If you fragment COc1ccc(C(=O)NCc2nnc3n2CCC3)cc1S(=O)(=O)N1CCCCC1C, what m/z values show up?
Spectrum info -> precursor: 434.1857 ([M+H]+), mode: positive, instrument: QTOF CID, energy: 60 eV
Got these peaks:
(77.0388, 52.7) <C6H5+>
(79.0541, 7.5) <C6H7+>
(92.0257, 22.1) <C4H2N3+>
(95.0495, 30.2)
(104.0262, 6.5)
(105.0336, 31.5) <C7H5O+>
(107.0495, 30.9) <C7H7O+>
(120.0210, 13.5)
(121.0287, 8.3)
(122.0367, 21.1)
(122.0716, 21.7) <C6H8N3+>
(123.0444, 18.5)
(133.0287, 9.3) <C8H5O2+>
(135.0442, 48.9) <C8H7O2+>
(151.0396, 100.0)
(168.9951, 4.9) <C7H5O3S+>
(171.0109, 6.1) <C7H7O3S+>
(199.0070, 57.7)
(271.1195, 9.5) <C14H15N4O2+>
(296.0952, 5.7) <C14H18NO4S+>
